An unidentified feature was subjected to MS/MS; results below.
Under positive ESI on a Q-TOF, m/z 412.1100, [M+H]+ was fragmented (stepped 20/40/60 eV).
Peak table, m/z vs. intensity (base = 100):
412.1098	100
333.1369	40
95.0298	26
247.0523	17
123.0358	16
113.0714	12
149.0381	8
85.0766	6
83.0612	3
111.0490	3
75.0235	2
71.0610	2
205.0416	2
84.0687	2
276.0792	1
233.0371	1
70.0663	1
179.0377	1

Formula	C16H18FN5O5S
Smiles	O(C)c1cc(=O)c(C(=O)N2CCN(S(N)(=O)=O)CC2)nn1-c1ccc(F)cc1
